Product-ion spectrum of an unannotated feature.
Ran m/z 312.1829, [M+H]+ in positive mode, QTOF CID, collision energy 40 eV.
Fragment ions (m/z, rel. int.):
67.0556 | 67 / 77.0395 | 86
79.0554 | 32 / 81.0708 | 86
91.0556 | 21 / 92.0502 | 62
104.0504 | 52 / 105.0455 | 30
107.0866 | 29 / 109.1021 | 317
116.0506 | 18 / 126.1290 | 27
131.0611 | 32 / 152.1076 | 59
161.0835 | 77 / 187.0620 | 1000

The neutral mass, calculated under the [M+H]+ assumption, is 312.1829 - 1.0073 = 311.1756 Da.
Accurate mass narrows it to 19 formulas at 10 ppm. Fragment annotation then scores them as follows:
C17H21N5O +3.3 ppm, 100%
C17H29NS2 +4.8 ppm, 89%
C12H21F4N5 +7.4 ppm, 81%
C16H25NO5 +7.6 ppm, 92%
C14H27F2NO2S +8.2 ppm, 76%
In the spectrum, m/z 105.0455 is attributed to C6H5N2+ from C17H21N5O, which C16H25NO5 cannot reproduce.
C17H21N5O accounts for the largest share of fragment intensity and is selected (+3.3 ppm, RDBE 10).
Explaining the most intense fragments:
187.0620 C9H7N4O+, loss of C8H15N
161.0835 C8H9N4+, loss of C9H13NO
152.1076 C9H14NO+, loss of C8H8N4
109.1021 C8H13+, loss of C9H9N5O
104.0504 C7H6N+, loss of C10H16N4O
92.0502 C6H6N+, loss of C11H16N4O
81.0708 C6H9+, loss of C11H13N5O
77.0395 C6H5+, loss of C11H17N5O; phenyl
67.0556 C5H7+, loss of C12H15N5O
Portions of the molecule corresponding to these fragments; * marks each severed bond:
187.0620 *C(=O)Nc1cnn(-c2ccccc2)n1
161.0835 *Nc1cnn(-c2ccccc2)n1
152.1076 *C(=O)N1CCC1C1CCCC1
109.1021 *CCC(*)C1CCCC1
In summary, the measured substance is O=C(Nc1cnn(-c2ccccc2)n1)N1CCC1C1CCCC1, of composition C17H21N5O.
